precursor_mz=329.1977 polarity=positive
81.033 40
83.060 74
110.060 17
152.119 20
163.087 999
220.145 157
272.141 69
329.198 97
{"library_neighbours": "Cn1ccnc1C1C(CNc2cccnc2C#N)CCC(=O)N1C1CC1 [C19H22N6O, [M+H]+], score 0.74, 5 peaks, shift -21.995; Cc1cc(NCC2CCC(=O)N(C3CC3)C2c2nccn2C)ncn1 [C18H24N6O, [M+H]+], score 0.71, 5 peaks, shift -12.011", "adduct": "[M+H]+", "formula": "C18H24N4O2", "rdbe": "9", "groups": "lactam, secondary amine, furan, imidazole", "smiles": "Cn1ccnc1C1C(CNCc2ccco2)CCC(=O)N1C1CC1", "instrument": "Bruker timsTOF Pro 2", "collision_energy": "20 eV", "ccs": "173.2"}
